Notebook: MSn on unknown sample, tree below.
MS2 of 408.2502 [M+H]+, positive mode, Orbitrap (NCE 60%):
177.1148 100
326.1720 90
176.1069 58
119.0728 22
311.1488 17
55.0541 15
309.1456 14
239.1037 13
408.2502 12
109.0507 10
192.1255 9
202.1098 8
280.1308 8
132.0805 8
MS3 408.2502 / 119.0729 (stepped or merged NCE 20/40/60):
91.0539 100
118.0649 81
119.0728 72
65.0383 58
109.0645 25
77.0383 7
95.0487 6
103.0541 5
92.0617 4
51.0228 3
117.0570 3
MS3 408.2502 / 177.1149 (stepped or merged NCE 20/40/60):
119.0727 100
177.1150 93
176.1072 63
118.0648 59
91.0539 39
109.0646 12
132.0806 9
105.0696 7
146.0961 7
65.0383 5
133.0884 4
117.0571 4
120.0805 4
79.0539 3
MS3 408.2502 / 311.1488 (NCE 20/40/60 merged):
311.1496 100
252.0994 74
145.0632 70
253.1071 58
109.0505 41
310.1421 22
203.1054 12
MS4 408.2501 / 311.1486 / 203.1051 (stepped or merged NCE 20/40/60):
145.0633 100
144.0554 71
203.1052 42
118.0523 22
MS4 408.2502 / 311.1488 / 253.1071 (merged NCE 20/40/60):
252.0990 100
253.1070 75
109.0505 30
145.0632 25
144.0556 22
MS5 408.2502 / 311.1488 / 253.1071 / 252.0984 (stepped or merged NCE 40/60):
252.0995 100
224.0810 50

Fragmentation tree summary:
C22H30N7O+, minus C14H21N6O gives C8H9N+
C22H30N7O+, minus C11H15N6 gives C11H15NO+
C22H30N7O+, minus C7H13 gives C15H17N7O+, minus C6H6NO gives C9H11N6+
FORMULA: C22H29N7O
CLASS: Morpholines
SMILES: Cc1cc(N2CCOCC2)ccc1Nc1nc(NC2CCCCC2)c2[nH]cnc2n1
